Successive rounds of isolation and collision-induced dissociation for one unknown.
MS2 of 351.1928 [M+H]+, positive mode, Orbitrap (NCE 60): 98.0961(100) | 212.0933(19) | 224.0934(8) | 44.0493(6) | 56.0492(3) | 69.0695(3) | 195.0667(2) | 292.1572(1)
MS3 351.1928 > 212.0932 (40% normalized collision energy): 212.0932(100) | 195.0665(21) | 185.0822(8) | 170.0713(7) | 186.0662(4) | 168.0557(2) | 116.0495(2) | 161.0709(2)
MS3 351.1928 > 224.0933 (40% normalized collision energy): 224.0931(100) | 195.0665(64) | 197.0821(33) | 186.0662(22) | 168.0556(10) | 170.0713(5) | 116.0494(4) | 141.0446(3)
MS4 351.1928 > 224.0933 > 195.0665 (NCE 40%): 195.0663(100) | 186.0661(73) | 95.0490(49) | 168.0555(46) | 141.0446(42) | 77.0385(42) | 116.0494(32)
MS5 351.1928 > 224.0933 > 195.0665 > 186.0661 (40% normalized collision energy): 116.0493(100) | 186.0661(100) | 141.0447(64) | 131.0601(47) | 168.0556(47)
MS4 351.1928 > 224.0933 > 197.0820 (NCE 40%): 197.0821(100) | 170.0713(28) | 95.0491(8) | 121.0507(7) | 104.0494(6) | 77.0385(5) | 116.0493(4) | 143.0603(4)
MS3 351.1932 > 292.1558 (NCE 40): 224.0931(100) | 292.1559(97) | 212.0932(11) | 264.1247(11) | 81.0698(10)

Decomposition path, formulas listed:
C19H23N6O+ -(C8H13NO)-> C11H10N5+
C19H23N6O+ -(C7H13NO)-> C12H10N5+ -(CH3N)-> C11H7N4+
C19H23N6O+ -(C7H13NO)-> C12H10N5+ -(CHN)-> C11H9N4+
C19H23N6O+ -(C2H5NO)-> C17H18N5+
{"formula": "C19H22N6O", "smiles": "CC(=O)N1CCC(CNc2ncnc3c2ncn3-c2ccccc2)CC1", "name": "1-(4-{[(9-phenyl-9H-purin-6-yl)amino]methyl}piperidin-1-yl)ethan-1-one"}
